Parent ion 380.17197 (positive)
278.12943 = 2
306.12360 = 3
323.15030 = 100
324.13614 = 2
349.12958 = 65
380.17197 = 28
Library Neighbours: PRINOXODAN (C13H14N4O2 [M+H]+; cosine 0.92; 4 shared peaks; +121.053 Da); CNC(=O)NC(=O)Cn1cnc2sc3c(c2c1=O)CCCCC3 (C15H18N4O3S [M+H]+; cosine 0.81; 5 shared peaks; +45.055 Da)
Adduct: [M+H]+
Candidate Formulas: C20H21N5O3 (+0.7 ppm), C14H28F3NO5S (+1.8 ppm), C16H30Cl2F3NO (-2.5 ppm), C19H26ClN3O3 (-4.2 ppm); 39 CHNOPSFCl formulas within 5 ppm
Formula: C20H21N5O3
Rdbe: 13
Groups: amide; imide; urea; benzene ring; pyrazole; pyrimidine
Smiles: CNC(=O)NC(=O)Cn1c2c(c(=O)n3nc(-c4cccc(C)c4)cc13)CCC2
Instrument: Orbitrap ID-X
Collision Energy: NCE 20%
